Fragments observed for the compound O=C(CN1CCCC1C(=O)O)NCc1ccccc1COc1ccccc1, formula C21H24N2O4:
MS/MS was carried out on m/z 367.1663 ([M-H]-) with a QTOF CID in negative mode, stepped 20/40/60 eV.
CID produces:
30-100%: 93.035 [C6H5O-], 367.167 [C21H23N2O4-]
5-30%: 126.056 [C6H8NO2-], 273.125 [C15H17N2O3-]
0-5%: 112.040 [C5H6NO2-], 114.056 [C5H8NO2-], 125.072 [C6H9N2O-], 154.051 [C7H8NO3-], 229.135 [C14H17N2O-], 349.156 [C21H21N2O3-]
CCS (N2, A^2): 189.3
